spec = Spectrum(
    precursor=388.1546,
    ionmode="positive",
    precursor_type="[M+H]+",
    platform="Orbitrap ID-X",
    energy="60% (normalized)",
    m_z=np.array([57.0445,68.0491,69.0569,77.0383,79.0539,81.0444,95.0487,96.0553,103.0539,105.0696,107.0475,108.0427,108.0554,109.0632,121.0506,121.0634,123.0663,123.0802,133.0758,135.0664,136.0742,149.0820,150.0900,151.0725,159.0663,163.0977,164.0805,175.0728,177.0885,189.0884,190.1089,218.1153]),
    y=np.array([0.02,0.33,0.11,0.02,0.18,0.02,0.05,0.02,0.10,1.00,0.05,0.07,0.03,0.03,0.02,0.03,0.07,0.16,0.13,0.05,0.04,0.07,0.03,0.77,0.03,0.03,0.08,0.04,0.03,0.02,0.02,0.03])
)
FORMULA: C17H21N7O2S
PRECURSOR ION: C17H22N7O2S+
FRAGMENTS: 177.0885 C7H9N6+, 175.0728 C7H7N6+, 164.0805 C6H8N6+, 151.0725 C5H7N6+, 105.0696 C8H9+, 103.0539 C8H7+, 69.0569 C4H7N+, 68.0491 C4H6N+
DIAGNOSTIC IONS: 77.0383 = phenyl
GROUPS: sulfonamide, benzene ring, piperazine, pyrimidine
SMILES: Cc1cc(C)ccc1S(=O)(=O)N1CCN(c2ncnc3c2nnn3C)CC1
